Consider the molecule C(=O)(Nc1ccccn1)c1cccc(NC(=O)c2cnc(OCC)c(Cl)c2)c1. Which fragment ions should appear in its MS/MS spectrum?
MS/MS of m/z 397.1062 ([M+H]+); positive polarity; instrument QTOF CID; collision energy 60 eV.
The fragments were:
[
78.0345 -> 0.06
127.9906 -> 0.09
155.9853 -> 1.00
184.0166 -> 0.39
191.0381 -> 0.06
192.0239 -> 0.05
256.0285 -> 0.07
]
CCS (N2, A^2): 204.7
